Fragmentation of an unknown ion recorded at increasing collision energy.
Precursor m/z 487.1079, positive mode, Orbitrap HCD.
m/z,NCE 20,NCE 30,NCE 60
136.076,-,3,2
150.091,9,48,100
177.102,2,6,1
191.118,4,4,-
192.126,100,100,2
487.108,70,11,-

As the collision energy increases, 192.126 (C11H16N2O+) gives way to 150.091 (C9H12NO+) as the dominant ion.
adduct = [M+H]+
fragments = 192.126 C11H16N2O+, 150.091 C9H12NO+
formula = C20H21F3N4O3S2
name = 1-(3-METHOXYPHENYL)-4-({2-METHYL-5-[5-(TRIFLUOROMETHYL)-1H-PYRAZOL-3-YL]THIOPHEN-3-YL}SULFONYL)PIPERAZINE
smiles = COc1cccc(N2CCN(S(=O)(=O)c3cc(-c4cc(C(F)(F)F)[nH]n4)sc3C)CC2)c1
